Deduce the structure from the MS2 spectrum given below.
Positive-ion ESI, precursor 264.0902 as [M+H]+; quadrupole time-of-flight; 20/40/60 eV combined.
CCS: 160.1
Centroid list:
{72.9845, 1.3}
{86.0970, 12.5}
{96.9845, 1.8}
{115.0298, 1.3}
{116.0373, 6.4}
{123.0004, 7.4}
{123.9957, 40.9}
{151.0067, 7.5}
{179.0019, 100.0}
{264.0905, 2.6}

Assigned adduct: [M+H]+. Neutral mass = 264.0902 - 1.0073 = 263.0829 Da.
23 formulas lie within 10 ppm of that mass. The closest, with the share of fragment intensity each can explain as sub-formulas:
C8H11F2N5O3 -0.3 ppm, 66%
C5H16Cl2FN7 +0.4 ppm, 63%
C10H17NO5S +0.7 ppm, 67%
C13H14ClN3O +1.5 ppm, 96%
C12H14N3O2P +2.1 ppm, 96%
C13H14ClN3O and C12H14N3O2P explain the fragments about equally well. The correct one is C13H14ClN3O (+1.5 ppm, RDBE 8).
Identify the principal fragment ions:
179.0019 C8H4ClN2O+, loss of C5H11N
151.0067 C7H4ClN2+, loss of C6H11NO
116.0373 C7H4N2+, loss of C6H11ClNO
86.0970 C5H12N+, loss of C8H3ClN2O
Result: 5-chloro-N-(1-ethylcyclopropyl)-1H-indazole-3-carboxamide | C13H14ClN3O | CCC1(NC(=O)c2n[nH]c3ccc(Cl)cc23)CC1
